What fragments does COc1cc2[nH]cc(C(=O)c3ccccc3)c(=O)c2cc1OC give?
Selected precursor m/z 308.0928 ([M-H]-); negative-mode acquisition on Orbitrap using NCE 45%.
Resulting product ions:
+++ [above 30% of base peak] at m/z 250.0500 [C15H8NO3-] 264.0656 [C16H10NO3-] 278.0448 [C16H8NO4-] 292.0606 [C17H10NO4-] 293.0685 [C17H11NO4-].
++ [5-30%] at m/z 263.0576 [C16H9NO3-].
+ [below 5%] at m/z 308.0924 [C18H14NO4-].
